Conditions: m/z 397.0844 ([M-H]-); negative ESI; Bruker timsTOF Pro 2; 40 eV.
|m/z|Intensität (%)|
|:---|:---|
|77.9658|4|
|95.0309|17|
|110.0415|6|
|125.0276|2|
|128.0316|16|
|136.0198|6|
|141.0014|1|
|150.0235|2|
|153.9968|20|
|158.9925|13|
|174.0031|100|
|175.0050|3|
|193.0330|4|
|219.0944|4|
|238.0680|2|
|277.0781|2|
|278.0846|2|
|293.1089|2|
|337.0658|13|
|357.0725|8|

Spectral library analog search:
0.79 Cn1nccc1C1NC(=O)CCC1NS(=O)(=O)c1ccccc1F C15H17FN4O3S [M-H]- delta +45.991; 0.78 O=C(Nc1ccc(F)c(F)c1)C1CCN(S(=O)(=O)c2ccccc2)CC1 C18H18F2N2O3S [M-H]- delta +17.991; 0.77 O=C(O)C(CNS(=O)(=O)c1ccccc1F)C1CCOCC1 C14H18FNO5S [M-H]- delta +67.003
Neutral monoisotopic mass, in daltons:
398.0912
Formula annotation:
C18H17F3N2O3S
Proposed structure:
O=C(Nc1cccc(F)c1F)C1CCN(S(=O)(=O)c2ccccc2F)CC1
